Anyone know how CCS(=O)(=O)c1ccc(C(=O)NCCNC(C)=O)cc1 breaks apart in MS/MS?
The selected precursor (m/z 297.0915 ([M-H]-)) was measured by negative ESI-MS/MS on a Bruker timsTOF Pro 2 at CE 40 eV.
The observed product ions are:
63.9626 3 O2S-
76.0320 8 C6H4-
85.0414 4 C3H5N2O-
93.0019 34 C2H5O2S-
139.9938 100 C6H4O2S-
148.0408 5
162.0812 3 C9H10N2O-
169.0331 94 C8H9O2S-
